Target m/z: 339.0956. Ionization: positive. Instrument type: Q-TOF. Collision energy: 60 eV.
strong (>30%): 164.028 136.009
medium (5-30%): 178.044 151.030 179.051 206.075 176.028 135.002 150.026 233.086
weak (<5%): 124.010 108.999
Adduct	[M+H]+
Formula	C14H18N4O2S2
Smiles	O=S(=O)(C1CC1)N1CCCN(c2ncnc3sccc23)CC1
